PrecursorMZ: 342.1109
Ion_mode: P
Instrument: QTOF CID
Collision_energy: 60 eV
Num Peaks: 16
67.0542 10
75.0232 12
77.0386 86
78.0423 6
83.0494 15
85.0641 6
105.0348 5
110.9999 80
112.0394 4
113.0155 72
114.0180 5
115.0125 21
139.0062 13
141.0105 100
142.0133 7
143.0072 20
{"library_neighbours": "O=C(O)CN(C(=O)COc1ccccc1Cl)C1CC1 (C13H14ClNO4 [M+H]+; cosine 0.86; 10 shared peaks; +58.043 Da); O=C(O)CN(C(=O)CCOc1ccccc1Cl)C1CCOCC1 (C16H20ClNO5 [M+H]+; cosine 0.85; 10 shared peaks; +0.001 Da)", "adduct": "[M+H]+", "neutral_mass": "341.1030", "candidate_formulas": "C12H21FNO7P (-1.0 ppm), C16H20ClNO5 (+1.8 ppm), C10H20F5N3S2 (+5.1 ppm), C11H20FN3O6S (-6.0 ppm); 74 CHNOPSFCl formulas within 10 ppm", "formula": "C16H20ClNO5", "fragments": "141.0105 C7H6ClO+; 113.0155 C6H6Cl+; 110.9999 C6H4Cl+; 85.0641 C5H9O+; 83.0494 C5H7O+; 77.0386 C6H5+; 75.0232 C6H3+; 67.0542 C5H7+", "diagnostic_ions": "77.0386 = phenyl", "smiles": "O=C(O)CCN(C(=O)COc1ccccc1Cl)C1CCOCC1"}
